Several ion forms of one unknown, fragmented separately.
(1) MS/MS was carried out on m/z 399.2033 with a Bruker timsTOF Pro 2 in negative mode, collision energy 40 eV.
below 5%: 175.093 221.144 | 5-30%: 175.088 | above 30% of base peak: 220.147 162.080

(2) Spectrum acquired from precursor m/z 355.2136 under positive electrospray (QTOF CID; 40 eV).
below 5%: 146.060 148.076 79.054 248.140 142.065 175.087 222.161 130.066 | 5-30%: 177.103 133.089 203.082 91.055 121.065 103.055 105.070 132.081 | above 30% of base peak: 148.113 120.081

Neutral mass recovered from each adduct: 354.2051 from 399.2033 as [M+HCOO]-, 354.2063 from 355.2136 as [M+H]+.
formula: C20H26N4O2
fragments: from the [M+HCOO]- precursor, 220.147 C12H18N3O-, 175.088 C10H11N2O-, 162.080 C9H10N2O-
smiles: CN(C)CC(NC(=O)CNC(=O)NCc1ccccc1)c1ccccc1
name: 2-[(benzylcarbamoyl)amino]-N-[2-(dimethylamino)-1-phenylethyl]acetamide
